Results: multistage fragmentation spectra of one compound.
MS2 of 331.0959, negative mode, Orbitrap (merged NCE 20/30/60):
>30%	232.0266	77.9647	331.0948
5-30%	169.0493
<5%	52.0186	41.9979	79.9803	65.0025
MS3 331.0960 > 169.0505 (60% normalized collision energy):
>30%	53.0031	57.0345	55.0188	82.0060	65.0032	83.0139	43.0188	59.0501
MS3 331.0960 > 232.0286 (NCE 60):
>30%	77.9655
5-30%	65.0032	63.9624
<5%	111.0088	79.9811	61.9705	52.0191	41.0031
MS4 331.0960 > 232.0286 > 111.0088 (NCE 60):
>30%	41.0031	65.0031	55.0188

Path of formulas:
C13H19N2O6S- -(C5H9NO)-> C8H10NO5S- -(C3H7NO2S)-> C5H3O3-
Question: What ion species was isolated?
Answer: [M-H]-
Question: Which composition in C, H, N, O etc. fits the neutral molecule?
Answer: C13H20N2O6S
Question: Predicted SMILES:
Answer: CCCCNC(=O)NS(=O)(=O)c1ccc(C(=O)OC(C)C)o1
